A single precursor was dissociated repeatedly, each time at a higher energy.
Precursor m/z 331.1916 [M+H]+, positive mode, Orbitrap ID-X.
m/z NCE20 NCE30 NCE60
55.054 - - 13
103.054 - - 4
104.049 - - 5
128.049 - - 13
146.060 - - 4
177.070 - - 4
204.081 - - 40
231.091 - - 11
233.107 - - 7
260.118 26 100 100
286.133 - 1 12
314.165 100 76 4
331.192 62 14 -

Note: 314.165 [C21H20N3+] is the top peak at low CE, replaced by 260.118 [C17H14N3+] once the energy is high.
Annotate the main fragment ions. 314.165 C21H20N3+; 286.133 C19H16N3+; 260.118 C17H14N3+; 231.091 C16H11N2+; 55.054 C4H7+. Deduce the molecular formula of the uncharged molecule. C21H22N4. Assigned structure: c1nc(-c2ccccc2)c(-c2ccccc2)nc1N1CCC(N)CC1. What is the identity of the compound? 1-(5,6-DIPHENYLPYRAZIN-2-YL)PIPERIDIN-4-AMINE.
